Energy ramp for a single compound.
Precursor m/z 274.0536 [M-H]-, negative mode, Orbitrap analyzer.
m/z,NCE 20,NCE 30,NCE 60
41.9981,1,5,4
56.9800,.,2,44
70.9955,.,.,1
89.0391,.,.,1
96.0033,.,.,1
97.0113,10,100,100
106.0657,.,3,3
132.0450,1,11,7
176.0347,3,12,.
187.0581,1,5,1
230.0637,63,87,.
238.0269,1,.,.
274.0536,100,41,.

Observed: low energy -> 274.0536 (C14H12NO3S-) base peak; high energy -> 97.0113 (C5H5S-) base peak.
- Which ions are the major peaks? 230.0637 C13H12NOS-, 176.0347 C9H6NO3-, 132.0450 C8H6NO-, 97.0113 C5H5S-
- Proposed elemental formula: C14H13NO3S
- Best-matching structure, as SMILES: Cc1cc(NC(=O)c2cscc2C)ccc1C(=O)O
